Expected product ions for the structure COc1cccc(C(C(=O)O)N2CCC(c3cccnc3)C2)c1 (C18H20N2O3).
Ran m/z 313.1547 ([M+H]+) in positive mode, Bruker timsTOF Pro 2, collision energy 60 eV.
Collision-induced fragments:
77.039: 73 = C6H5+
79.054: 12 = C6H7+
91.055: 16 = C7H7+
92.050: 13 = C6H6N+
93.058: 17 = C6H7N+
94.042: 92 = C6H6O+
106.066: 76 = C7H8N+
109.065: 100 = C7H9O+
117.058: 14 = C8H7N+
118.066: 20 = C8H8N+
120.081: 41 = C8H10N+
121.066: 6 = C8H9O+
130.066: 12 = C9H8N+
137.060: 8 = C8H9O2+
147.093: 14 = C9H11N2+
149.108: 13 = C9H13N2+
